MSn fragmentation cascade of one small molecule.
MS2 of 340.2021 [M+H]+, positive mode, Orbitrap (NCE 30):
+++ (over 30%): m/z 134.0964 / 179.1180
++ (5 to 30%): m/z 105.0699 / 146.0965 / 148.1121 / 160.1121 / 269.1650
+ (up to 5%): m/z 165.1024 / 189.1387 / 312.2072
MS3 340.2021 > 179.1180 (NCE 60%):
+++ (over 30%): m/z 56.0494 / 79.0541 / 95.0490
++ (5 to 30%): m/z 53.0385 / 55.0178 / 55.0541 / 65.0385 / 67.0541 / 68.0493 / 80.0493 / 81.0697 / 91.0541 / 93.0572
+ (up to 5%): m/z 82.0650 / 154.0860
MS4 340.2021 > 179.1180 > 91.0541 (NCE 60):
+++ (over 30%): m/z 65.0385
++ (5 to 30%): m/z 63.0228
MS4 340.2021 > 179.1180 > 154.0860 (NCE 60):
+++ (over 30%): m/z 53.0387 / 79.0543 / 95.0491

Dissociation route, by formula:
C20H26N3O2+ -(C10H11NO)-> C10H15N2O+ -(C3H8N2O)-> C7H7+
{"formula": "C20H25N3O2", "smiles": "O=C1NCCCN(Cc2noc3c2CCCC3)C1Cc1ccccc1"}
